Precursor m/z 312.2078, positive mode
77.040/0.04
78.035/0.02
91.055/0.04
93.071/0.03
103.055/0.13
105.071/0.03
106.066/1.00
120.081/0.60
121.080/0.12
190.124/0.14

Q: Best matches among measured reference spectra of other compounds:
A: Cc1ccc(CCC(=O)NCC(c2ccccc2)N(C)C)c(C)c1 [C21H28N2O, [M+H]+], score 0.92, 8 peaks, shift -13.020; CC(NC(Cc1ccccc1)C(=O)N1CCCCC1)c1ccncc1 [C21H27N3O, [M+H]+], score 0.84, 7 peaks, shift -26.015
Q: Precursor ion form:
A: [M+H]+
Q: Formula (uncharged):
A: C19H25N3O
Q: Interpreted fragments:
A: 190.124 C12H16NO+, 120.081 C8H10N+, 106.066 C7H8N+
Q: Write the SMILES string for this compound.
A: CC(NCC(c1ccccc1)N1CCOCC1)c1ccncc1
Q: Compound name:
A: [2-(morpholin-4-yl)-2-phenylethyl][1-(pyridin-4-yl)ethyl]amine
Q: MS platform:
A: Bruker timsTOF Pro 2
Q: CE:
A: 40 eV
Q: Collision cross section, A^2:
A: 173.2
